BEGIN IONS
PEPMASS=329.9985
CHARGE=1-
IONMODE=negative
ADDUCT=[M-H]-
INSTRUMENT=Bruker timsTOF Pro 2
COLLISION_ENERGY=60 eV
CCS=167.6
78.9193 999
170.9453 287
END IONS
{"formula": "C12H14BrNO5", "precursor_ion": "C12H13BrNO5-", "fragments": "170.9453 C6H4BrO-; 78.9193 Br-", "groups": "carboxylic acid; amide; alcohol; benzene ring; aryl bromide", "smiles": "CC(Oc1ccccc1Br)C(=O)NC(CO)C(=O)O", "name": "2-[2-(2-bromophenoxy)propanamido]-3-hydroxypropanoic acid"}
